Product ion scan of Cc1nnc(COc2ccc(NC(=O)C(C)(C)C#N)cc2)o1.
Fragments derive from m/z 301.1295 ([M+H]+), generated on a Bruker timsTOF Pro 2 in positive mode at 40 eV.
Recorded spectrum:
68.050 9 "C4H6N+"
69.057 17 "C4H7N+"
98.048 71 "C4H6N2O+"
108.045 100 "C6H6NO+"
136.039 25 "C7H6NO2+"
147.055 14 "C8H7N2O+"
160.075 7 "C10H10NO+"
204.090 14 "C11H12N2O2+"
CCS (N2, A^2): 167.5
